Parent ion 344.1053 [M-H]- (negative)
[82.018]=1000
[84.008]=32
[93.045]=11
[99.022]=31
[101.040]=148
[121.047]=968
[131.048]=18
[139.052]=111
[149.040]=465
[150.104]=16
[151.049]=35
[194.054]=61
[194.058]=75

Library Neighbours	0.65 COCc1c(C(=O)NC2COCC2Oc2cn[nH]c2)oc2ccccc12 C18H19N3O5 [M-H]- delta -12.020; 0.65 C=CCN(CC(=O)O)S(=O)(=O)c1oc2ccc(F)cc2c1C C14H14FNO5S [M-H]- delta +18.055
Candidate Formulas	C17H16FN3O4 (+0.3 ppm), C15H18F3N3OS (+0.9 ppm), C13H20F4NO3P (+2.6 ppm), C12H17ClFN7O2 (+2.7 ppm), C12H26Cl2N3O2P (-4.0 ppm); 77 CHNOPSFCl formulas within 10 ppm
Formula	C17H16FN3O4
Smiles	c1(OC2COCC2NC(=O)c2oc3ccc(F)cc3c2C)cn[nH]c1
Name	5-fluoro-3-methyl-N-[(3S,4S)-4-(1H-pyrazol-4-yloxy)oxolan-3-yl]-1-benzofuran-2-carboxamide
Instrument	Bruker timsTOF Pro 2
Collision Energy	40 eV
Ccs	179.7
